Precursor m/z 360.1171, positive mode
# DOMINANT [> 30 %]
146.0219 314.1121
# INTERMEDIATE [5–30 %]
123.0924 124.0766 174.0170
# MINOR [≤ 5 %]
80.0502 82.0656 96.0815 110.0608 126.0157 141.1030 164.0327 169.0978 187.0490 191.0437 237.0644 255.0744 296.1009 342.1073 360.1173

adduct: [M+H]+
neutral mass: 359.1093
formula: C15H16F3N3O4
fragments: 342.1073 C15H15F3N3O3+; 314.1121 C14H15F3N3O2+; 187.0490 C10H7N2O2+; 174.0170 C7H3F3NO+; 146.0219 C6H3F3N+
smiles: CNC(=O)C1CCC(C(=O)O)N(C(=O)c2ccc(C(F)(F)F)cn2)C1
instrument: Bruker timsTOF Pro 2
collision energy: stepped 20/40/60 eV
ccs: 175.4
